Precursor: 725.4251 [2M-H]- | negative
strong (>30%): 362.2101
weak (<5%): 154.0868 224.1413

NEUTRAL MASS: 363.2158
FORMULA: C19H29N3O4
FRAGMENTS: 362.2101 C19H28N3O4-; 224.1413 C11H18N3O2-
SMILES: O=C(NC1C2CCC(C2)C1C(=O)O)C1CCN(C(=O)N2CCCC2)CC1
INSTRUMENT: Bruker timsTOF Pro 2
COLLISION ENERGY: 20/40/60 eV combined
CCS: 270.1
